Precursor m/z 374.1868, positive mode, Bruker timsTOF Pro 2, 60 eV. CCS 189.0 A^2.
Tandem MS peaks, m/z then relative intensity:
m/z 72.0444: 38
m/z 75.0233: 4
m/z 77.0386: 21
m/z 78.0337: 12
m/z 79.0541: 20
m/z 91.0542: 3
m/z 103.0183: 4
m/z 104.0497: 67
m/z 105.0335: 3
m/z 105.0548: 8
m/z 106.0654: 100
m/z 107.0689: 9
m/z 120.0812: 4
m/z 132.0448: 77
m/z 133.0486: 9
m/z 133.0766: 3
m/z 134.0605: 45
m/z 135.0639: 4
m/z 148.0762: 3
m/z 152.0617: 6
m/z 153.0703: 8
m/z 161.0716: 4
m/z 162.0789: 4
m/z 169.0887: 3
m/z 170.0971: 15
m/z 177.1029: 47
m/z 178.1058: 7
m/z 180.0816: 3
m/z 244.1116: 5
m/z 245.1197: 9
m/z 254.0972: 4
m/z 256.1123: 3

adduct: [M+H]+
candidate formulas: C23H23N3O2 (+1.3 ppm), C13H21F2N9O2 (+2.4 ppm), C12H25F2N5O6 (+6.0 ppm); 69 CHNOPSFCl formulas within 10 ppm
formula: C23H23N3O2
fragments: 132.0448 C8H6NO+, 106.0654 C7H8N+, 104.0497 C7H6N+
rdbe: 14
smiles: CN(C)C(=O)c1cccc(NCC(=O)Nc2ccccc2-c2ccccc2)c1
